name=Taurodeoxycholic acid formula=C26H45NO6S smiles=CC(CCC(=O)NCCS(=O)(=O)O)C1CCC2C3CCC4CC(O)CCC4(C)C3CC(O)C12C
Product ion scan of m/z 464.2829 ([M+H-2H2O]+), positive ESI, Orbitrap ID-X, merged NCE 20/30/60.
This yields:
- 81.070;35%
- 93.070;31%
- 95.085;30%
- 105.070;37%
- 107.085;33%
- 119.085;28%
- 126.022;100%
- 464.284;31%
